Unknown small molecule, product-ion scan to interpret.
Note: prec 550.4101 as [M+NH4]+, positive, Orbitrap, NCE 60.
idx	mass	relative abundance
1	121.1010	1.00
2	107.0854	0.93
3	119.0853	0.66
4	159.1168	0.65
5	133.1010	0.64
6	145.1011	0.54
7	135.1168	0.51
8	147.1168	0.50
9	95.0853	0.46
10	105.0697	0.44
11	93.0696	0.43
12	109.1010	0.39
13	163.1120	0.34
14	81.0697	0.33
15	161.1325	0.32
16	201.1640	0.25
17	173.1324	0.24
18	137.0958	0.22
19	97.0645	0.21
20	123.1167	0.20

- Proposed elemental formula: C32H52O6
- Notes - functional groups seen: ester; ketone; alcohol; steroid-type tetracycle
- Structure, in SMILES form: C(C)(CC(O)C(OC(C)=O)C(C)(C)O)C1=C2CC(O)C3C4(C)CCC(=O)C(C)(C)C4CCC3(C)C2(C)CC1
- Assigned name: alisol A 24-acetate
- Organisms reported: Phellodendron amurense, Alisma plantago-aquatica
